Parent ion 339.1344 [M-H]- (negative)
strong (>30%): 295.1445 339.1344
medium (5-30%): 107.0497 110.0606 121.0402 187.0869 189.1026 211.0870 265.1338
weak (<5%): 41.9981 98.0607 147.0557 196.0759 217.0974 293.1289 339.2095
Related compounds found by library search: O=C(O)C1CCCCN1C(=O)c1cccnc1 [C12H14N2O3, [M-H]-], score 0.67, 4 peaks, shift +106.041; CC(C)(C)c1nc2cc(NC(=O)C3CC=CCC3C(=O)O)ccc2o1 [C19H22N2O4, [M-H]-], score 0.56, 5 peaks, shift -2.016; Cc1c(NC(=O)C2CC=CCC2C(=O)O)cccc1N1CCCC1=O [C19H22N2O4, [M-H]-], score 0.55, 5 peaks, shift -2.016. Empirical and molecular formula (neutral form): C19H20N2O4. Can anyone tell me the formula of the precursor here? C19H19N2O4-. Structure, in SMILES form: O=C(O)c1cncc(C(=O)N2CCC(COCc3ccccc3)C2)c1. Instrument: Orbitrap ID-X. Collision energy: NCE 20%.
